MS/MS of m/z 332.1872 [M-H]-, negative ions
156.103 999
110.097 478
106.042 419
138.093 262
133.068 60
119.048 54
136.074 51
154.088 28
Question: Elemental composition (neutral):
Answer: C19H27NO4
Question: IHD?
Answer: 7
Question: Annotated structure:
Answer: COc1ccc(CCCC(=O)N2CCCCC2CCC(=O)O)cc1
Question: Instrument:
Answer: Bruker timsTOF Pro 2
Question: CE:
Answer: 60 eV
Question: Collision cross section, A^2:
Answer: 192.9
